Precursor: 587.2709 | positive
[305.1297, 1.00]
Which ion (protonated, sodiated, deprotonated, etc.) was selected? [2M+Na]+
Which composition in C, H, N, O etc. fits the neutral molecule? C14H22N2O2S
Which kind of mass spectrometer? Bruker timsTOF Pro 2
Collision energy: 20 eV
CCS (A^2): 229.8
